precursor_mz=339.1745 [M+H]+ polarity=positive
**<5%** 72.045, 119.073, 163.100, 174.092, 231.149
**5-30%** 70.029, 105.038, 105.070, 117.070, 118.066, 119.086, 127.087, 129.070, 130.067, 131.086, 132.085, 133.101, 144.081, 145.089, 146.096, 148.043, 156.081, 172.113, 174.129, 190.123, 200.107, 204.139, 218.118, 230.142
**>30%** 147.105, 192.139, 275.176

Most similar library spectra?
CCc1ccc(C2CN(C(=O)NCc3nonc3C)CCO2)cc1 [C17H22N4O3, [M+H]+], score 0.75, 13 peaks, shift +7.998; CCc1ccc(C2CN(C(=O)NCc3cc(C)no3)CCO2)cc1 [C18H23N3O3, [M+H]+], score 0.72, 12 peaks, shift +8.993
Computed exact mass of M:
338.1664
Write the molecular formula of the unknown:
C17H26N2O3S
Note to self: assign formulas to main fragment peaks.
275.176 C16H23N2O2+, 192.139 C12H18NO+, 147.105 C10H13N+
Loss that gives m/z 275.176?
CH4OS
Can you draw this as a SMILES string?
CCc1ccc(C2CN(C(=O)NC(C)CS(C)=O)CCO2)cc1
Instrument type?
Bruker timsTOF Pro 2
Which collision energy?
40 eV
CCS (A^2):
184.2
